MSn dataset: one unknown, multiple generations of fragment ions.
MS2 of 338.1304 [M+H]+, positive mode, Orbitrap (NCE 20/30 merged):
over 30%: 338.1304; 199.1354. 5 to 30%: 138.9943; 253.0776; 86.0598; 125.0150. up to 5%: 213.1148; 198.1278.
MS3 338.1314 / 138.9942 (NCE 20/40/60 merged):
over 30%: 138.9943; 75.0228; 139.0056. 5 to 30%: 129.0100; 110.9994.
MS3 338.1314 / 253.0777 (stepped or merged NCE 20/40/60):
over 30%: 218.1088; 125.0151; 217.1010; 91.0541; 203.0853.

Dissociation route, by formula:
C21H21ClNO+, minus C14H17N gives C7H4ClO+
Determine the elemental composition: C21H20ClNO. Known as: (2-chlorophenyl)[2-(1-pyrrolidinyl)-3,4-dihydro-1-naphthalenyl]methanone. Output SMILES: O=C(C1=C(N2CCCC2)CCc2ccccc21)c1ccccc1Cl.
